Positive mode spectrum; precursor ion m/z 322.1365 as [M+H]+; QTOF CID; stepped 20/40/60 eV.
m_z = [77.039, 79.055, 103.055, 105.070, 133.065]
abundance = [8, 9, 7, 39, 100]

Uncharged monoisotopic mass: 321.1289
Formula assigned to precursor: C16H18F2N3O2+
Peak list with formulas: 133.065 C9H9O+, 105.070 C8H9+, 77.039 C6H5+
Diagnostic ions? 77.039 = phenyl
Elemental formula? C16H17F2N3O2
Give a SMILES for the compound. Cc1cc(C)cc(C(=O)NC2(c3noc(C(F)F)n3)CCC2)c1
